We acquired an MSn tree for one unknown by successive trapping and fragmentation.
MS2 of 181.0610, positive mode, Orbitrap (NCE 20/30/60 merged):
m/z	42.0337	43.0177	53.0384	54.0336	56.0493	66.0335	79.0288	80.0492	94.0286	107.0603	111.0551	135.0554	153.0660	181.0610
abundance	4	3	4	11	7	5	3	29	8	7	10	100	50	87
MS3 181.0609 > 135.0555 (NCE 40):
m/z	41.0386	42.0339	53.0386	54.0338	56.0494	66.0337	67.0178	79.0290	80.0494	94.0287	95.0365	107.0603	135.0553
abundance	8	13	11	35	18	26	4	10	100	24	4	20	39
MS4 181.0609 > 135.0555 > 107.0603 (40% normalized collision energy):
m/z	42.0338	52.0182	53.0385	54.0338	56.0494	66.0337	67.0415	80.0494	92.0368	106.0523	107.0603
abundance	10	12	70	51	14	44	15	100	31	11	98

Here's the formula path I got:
C8H9N2O3+ -(CH2O2)-> C7H7N2O+ -(CO)-> C6H7N2+
Q: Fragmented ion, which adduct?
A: [M+H]+
Q: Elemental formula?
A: C8H8N2O3
Q: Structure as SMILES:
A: CC(=O)Nc1ccc(C(=O)O)nc1
